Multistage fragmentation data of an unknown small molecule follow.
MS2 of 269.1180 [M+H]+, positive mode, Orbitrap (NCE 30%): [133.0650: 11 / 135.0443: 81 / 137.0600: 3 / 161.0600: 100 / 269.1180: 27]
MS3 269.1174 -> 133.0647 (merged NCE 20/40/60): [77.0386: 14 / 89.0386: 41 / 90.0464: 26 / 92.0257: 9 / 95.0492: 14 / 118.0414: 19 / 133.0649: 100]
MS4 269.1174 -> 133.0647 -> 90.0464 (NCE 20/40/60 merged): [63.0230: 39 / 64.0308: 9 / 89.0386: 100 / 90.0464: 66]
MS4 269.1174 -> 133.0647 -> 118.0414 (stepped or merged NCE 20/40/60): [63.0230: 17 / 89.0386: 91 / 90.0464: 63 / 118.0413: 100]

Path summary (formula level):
C17H17O3+ -(C8H8O2)-> C9H9O+ -(C2H3O)-> C7H6+
C17H17O3+ -(C8H8O2)-> C9H9O+ -(CH3)-> C8H6O+
1. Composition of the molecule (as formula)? C17H16O3
2. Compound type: Phenylpropanoids and polyketides > Linear 1,3-diarylpropanoids > Chalcones and dihydrochalcones
3. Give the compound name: 4,4'-Dimethoxychalcone
4. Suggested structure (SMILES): COc1ccc(C=CC(=O)c2ccc(OC)cc2)cc1
